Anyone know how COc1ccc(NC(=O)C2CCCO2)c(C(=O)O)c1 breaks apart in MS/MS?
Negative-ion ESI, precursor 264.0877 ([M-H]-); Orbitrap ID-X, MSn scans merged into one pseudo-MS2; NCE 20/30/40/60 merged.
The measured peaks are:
41.9984/0.07 <CNO->
78.0349/0.29 <C5H4N->
106.0299/0.19 <C6H4NO->
107.0376/0.04 <C6H5NO->
134.0247/1.00 <C7H4NO2->
177.0430/0.15 <C9H7NO3->
192.0664/0.07 <C10H10NO3->
205.0743/0.31 <C11H11NO3->
220.0976/0.17 <C12H14NO3->
264.0872/0.30 <C13H14NO5->
